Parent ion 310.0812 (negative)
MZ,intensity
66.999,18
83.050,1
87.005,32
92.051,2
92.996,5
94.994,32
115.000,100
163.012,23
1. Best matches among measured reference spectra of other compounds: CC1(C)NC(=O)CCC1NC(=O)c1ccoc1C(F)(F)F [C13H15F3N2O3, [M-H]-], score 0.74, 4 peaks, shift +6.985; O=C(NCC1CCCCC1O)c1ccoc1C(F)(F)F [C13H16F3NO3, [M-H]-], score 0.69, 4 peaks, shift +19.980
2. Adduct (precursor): [M-H]-
3. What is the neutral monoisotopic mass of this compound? 311.0882
4. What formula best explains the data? C14H12F3N3O2
5. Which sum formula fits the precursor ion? C14H11F3N3O2-
6. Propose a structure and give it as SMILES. FC(F)(F)c1ccc(=O)n(CCC(=O)Nc2ccccc2)n1
7. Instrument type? Bruker timsTOF Pro 2
8. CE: 60 eV
9. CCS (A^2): 167.5
